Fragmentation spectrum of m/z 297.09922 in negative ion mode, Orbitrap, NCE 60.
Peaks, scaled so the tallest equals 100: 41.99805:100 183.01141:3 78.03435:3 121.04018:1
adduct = [M-H]-
formula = C15H14N4O3
